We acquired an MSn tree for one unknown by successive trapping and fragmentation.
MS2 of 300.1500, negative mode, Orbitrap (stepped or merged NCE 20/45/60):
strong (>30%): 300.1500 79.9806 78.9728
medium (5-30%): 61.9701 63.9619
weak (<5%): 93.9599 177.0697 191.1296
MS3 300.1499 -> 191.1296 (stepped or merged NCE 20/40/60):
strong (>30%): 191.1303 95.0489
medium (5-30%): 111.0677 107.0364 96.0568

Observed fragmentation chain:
C12H22N5O2S- -(C2H7NO2S)-> C10H15N4-
- Which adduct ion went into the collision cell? [M-H]-
- Elemental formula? C12H23N5O2S
- Structure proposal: CCn1c(C)nnc1CN1CCCCC1CS(N)(=O)=O
